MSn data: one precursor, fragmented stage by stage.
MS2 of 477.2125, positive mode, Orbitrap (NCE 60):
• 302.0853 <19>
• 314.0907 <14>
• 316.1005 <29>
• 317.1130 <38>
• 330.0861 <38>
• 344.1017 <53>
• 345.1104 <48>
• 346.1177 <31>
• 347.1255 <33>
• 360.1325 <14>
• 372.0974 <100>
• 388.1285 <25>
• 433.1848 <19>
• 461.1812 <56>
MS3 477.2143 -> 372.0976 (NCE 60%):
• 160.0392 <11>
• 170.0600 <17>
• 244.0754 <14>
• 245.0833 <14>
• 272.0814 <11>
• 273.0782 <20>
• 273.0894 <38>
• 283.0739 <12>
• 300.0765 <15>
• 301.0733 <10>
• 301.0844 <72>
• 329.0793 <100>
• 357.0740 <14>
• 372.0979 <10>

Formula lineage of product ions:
C26H29N4O5+ -(C5H15NO)-> C21H14N3O4+
ADDUCT	[M+H]+
FORMULA	C26H28N4O5
CLASS	Organoheterocyclic compounds > Pyridines and derivatives > Phenylpyridines
SMILES	COCCCNC(=O)c1cc(-c2ccc(OC)c(OC)c2)nc2n[nH]c(-c3ccc(OC)cc3)c12
